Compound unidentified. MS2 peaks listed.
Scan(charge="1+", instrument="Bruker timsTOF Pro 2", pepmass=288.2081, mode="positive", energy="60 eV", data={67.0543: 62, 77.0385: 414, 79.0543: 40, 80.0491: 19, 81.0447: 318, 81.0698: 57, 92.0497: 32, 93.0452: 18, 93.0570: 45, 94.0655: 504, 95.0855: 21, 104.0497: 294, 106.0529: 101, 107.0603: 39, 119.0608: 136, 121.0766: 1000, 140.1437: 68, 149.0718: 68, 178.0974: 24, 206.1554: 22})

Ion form [M+H]+; neutral M computed as 288.2081 - 1.0073 = 287.2008.
Only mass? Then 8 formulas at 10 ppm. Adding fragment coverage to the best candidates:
C14H26FN3O2 -0.3 ppm, 35%
C17H25N3O +3.7 ppm, 100%
C14H29N3OS -8.0 ppm, 35%
C10H22FN9 +9.1 ppm, 84%
A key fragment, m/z 149.0718, matches C8H9N2O+ derived from C17H25N3O and has no counterpart in C10H22FN9.
Fragment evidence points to C17H25N3O; deviation +3.7 ppm, 7 rings plus double bonds.
Main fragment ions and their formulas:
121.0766 C7H9N2+, loss of C10H17NO
119.0608 C7H7N2+, loss of C10H19NO
106.0529 C6H6N2+, loss of C11H20NO
104.0497 C7H6N+, loss of C10H20N2O
94.0655 C6H8N+, loss of C11H18N2O
81.0447 C4H5N2+, loss of C13H21NO
77.0385 C6H5+, loss of C11H21N3O
Everything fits 3-cyclopentyl-1-{5H,6H,7H,8H-imidazo[1,5-a]pyridine-7-carbonyl}pyrrolidine, C17H25N3O, SMILES O=C(C1CCn2cncc2C1)N1CCC(C2CCCC2)C1.
